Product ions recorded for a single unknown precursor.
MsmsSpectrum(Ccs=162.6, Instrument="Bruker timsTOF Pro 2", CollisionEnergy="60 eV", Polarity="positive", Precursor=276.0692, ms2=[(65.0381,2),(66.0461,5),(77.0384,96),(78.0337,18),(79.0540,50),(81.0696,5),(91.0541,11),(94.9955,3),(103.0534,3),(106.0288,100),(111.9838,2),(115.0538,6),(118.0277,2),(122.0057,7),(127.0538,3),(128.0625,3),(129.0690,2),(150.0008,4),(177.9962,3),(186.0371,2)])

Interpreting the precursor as [M+H]+ gives M = 276.0692 - 1.0073, i.e. 275.0619 Da.
Mass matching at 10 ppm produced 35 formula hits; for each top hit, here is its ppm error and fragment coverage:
C14H13NO3S +1.1 ppm, 100%
C11H14FNO4S -3.0 ppm, 99%
C8H14N5O2PS +4.9 ppm, 100%
C10H12F2N3O2P -5.8 ppm, 98%
C7H10FN7O2S +6.7 ppm, 100%
Fragments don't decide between C14H13NO3S and C8H14N5O2PS here. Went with C14H13NO3S (+1.1 ppm, RDBE 9).
Fragment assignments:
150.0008 C7H4NOS+, loss of C7H10O2
122.0057 C6H4NS+, loss of C8H10O3
91.0541 C7H7+, loss of C7H7NO3S
81.0696 C6H9+, loss of C8H5NO3S
79.0540 C6H7+, loss of C8H7NO3S
77.0384 C6H5+, loss of C8H9NO3S
66.0461 C5H6+, loss of C9H8NO3S
Fragment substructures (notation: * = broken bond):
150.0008 *c1csc(-c2ccco2)n1
81.0696 *C1(C2CC2)CC1
79.0540 *C1(C2CC2)CC1
The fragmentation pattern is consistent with O=C(OC1(C2CC2)CC1)c1csc(-c2ccco2)n1, formula C14H13NO3S.
